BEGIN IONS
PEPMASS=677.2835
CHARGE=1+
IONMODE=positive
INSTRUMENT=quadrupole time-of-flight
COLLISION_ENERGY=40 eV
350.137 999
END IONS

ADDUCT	[2M+Na]+
FORMULA	C19H21NO4
FRAGMENTS	350.137 C19H21NNaO4+
